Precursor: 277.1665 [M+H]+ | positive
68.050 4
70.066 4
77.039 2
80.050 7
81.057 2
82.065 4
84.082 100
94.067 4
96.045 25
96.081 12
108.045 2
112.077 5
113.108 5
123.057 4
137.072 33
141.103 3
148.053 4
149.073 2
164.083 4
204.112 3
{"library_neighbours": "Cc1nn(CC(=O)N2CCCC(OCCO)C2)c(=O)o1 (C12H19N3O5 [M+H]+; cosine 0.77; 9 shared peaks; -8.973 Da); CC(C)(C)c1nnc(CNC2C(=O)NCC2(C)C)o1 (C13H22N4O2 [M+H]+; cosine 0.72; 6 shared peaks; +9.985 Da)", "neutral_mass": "276.1586", "candidate_formulas": "C14H20N4O2 (+2.2 ppm), C12H25N2O3P (-3.8 ppm), C14H28OS2 (+3.9 ppm); 8 CHNOPSFCl formulas within 10 ppm", "formula": "C14H20N4O2", "fragments": "137.072 C7H9N2O+, 96.045 C5H6NO+, 84.082 C5H10N+", "smiles": "COc1ncnc2c1CN(C1CCCCNC1=O)CC2", "name": "3-{4-methoxy-5H,6H,7H,8H-pyrido[4,3-d]pyrimidin-6-yl}azepan-2-one", "instrument": "Bruker timsTOF Pro 2", "collision_energy": "60 eV", "ccs": "164.2"}
